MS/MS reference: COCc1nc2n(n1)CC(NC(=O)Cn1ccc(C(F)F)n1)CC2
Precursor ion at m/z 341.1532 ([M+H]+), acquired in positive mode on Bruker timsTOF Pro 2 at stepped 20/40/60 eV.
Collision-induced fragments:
m/z=77.039 I=2; m/z=80.050 I=2;
m/z=131.042 I=3 ion=C5H5F2N2+; m/z=134.072 I=100 ion=C7H8N3+;
m/z=269.115 I=2 ion=C13H13N6O+; m/z=281.133 I=5 ion=C12H15F2N6+;
m/z=289.122 I=10; m/z=291.117 I=3 ion=C13H13F2N6+;
m/z=309.127 I=62 ion=C13H15F2N6O+; m/z=321.148 I=5 ion=C14H18FN6O2+;
m/z=341.154 I=34 ion=C14H19F2N6O2+
Collision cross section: 169.2
